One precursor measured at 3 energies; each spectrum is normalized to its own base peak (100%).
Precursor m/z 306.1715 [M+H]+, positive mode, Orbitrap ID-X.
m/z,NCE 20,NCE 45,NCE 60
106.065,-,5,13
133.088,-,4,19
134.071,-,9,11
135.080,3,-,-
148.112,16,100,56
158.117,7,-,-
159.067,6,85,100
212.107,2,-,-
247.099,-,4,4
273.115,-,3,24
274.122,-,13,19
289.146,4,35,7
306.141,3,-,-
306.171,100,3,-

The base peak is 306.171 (C18H20N5+) when the collision energy is low and 159.067 (C8H7N4+) when it is high.
fragments: 289.146 C18H17N4+; 274.122 C17H14N4+; 273.115 C17H13N4+; 159.067 C8H7N4+; 134.071 C7H8N3+
formula: C18H19N5
smiles: CC(C)c1ccc(C2N=C(N)Nc3nc4ccccc4n32)cc1
